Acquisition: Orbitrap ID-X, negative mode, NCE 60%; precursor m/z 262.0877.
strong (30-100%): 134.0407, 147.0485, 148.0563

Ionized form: [M-H]-
Proposed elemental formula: C14H14FNO3
Anyone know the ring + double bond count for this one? 8
Candidate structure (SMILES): CC(C)CN1C(=O)C(=CC(=O)O)c2cccc(F)c21
